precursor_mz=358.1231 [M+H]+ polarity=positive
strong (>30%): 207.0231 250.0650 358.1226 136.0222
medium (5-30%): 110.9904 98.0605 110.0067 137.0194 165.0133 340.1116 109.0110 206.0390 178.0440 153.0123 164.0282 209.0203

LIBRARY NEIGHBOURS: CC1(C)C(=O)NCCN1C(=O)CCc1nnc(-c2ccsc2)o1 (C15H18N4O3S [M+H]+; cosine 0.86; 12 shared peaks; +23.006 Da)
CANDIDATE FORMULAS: C14H22ClF2NO5 (+1.0 ppm), C16H24NO4PS (-1.5 ppm), C18H19N3O3S (+3.1 ppm), C13H25FNO5PS (-4.7 ppm), C11H20FN3O9 (-7.1 ppm); 86 CHNOPSFCl formulas within 10 ppm
FORMULA: C18H19N3O3S
FRAGMENTS: 340.1116 C18H18N3O2S+, 250.0650 C11H12N3O2S+, 206.0390 C9H8N3OS+, 165.0133 C7H5N2OS+, 98.0605 C5H8NO+
GROUPS: amide; benzene ring; thiophene
SMILES: Cc1ccccc1OCCNC(=O)CCc1nnc(-c2ccsc2)o1
NAME: N-[2-(2-methylphenoxy)ethyl]-3-[5-(thiophen-3-yl)-1,3,4-oxadiazol-2-yl]propanamide
INSTRUMENT: Bruker timsTOF Pro 2
COLLISION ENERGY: 20/40/60 eV combined
CCS: 185.5
